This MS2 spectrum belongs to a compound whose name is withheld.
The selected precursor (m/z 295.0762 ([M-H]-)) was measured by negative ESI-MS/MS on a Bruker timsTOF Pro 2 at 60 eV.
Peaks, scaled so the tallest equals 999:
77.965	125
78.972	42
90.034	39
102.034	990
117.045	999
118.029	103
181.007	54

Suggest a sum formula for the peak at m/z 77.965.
NO2S-
Which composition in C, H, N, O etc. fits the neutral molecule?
C13H16N2O4S
What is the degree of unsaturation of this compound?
7
Functional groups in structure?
carboxylic acid, nitrile, sulfonamide, benzene ring
Structure, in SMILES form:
c1ccc(S(=O)(=O)NC(CC(C)C)C(=O)O)cc1C#N
Best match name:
2-(3-cyanobenzenesulfonamido)-4-methylpentanoic acid
